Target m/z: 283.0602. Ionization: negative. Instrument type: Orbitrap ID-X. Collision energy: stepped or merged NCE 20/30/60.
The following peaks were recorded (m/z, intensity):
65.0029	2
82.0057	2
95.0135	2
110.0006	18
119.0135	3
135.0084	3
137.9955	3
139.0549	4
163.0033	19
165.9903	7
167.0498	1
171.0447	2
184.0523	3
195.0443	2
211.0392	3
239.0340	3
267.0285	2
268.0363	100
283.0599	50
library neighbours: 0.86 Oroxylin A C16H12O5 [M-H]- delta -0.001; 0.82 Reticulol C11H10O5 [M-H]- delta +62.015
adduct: [M-H]-
formula: C16H12O5
smiles: COc1c(O)cc(O)c2c(=O)cc(-c3ccccc3)oc12
name: Wogonin
